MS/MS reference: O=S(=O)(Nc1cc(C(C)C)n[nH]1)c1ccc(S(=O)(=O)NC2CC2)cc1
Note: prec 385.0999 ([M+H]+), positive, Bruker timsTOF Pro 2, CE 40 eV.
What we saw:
(80.0497 5) (C5H6N+);
(81.0576 7);
(110.0717 100) (C5H8N3+);
(124.0874 37) (C6H10N3+);
(125.0953 98);
(158.0719 15);
(184.0879 16);
(198.1030 7);
(199.1112 25);
(200.1189 36);
(247.0786 19);
(250.0652 7) (C11H12N3O2S+);
(264.0808 31) (C12H14N3O2S+);
(265.0886 81);
(267.0867 6);
(385.0998 8) (C15H21N4O4S2+)
Collision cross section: 198.2
